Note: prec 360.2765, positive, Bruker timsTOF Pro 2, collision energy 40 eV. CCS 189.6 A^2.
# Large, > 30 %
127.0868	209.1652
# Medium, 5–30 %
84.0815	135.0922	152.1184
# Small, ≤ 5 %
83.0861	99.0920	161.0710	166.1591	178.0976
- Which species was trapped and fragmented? [M+H]+
- MolecularFormula: C20H33N5O
- Elucidated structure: O=C(NCC1CCCN1C1CCCCC1)N1CCCCC1c1cc[nH]n1
